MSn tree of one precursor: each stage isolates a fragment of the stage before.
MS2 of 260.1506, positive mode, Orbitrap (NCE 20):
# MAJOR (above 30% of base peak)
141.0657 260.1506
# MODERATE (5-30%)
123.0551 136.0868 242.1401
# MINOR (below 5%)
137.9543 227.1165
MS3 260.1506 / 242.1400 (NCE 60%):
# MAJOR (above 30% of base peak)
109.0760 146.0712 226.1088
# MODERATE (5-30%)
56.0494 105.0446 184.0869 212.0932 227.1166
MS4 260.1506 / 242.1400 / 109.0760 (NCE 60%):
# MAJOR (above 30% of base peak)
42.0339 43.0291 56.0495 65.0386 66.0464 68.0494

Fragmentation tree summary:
C13H18N5O+, minus H2O gives C13H16N5+, minus C7H7N3 gives C6H9N2+
1. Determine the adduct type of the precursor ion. [M+H]+
2. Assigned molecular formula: C13H17N5O
3. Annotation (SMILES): Cc1cc(C(=O)Nc2cccnc2N(C)C)nn1C
